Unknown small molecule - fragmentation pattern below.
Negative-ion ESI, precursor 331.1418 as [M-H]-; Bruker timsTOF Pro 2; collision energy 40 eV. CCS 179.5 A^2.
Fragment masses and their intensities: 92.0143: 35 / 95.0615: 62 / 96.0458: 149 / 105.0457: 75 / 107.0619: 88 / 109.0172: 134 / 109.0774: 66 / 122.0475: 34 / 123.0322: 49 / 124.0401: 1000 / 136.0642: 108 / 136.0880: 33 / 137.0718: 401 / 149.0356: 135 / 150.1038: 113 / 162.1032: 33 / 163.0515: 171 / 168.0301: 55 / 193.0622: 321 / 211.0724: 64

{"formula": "C16H20N4O4", "smiles": "COC(=O)c1ccc(C(=O)N2CCOCC2c2c(C)n[nH]c2C)[nH]1"}
